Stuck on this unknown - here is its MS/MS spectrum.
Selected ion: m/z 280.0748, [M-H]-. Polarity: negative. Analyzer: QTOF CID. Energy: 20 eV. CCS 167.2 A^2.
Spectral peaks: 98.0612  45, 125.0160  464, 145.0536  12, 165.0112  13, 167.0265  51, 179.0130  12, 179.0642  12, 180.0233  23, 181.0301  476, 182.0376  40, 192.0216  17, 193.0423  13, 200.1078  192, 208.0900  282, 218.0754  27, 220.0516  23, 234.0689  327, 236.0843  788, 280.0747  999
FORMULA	C14H16ClNO3
NAME	2-[1-(3-chloro-2-methylphenyl)-N-(cyclopropylmethyl)formamido]acetic acid
SMILES	Cc1c(Cl)cccc1C(=O)N(CC(=O)O)CC1CC1
